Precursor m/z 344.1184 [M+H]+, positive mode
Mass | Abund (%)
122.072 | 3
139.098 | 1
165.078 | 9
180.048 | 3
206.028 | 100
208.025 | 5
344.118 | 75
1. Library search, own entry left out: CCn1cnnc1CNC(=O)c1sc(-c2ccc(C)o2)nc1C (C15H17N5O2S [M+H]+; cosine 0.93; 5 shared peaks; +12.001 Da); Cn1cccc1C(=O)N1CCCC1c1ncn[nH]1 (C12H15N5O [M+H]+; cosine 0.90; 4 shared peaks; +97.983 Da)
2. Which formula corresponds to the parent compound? C16H17N5O2S
3. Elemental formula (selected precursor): C16H18N5O2S+
4. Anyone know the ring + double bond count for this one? 11
5. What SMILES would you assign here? Cc1ccc(-c2nc(C)c(C(=O)NCc3nnc4n3CCC4)s2)o1
6. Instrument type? Bruker timsTOF Pro 2
7. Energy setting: 20 eV
8. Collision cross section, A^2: 189.2
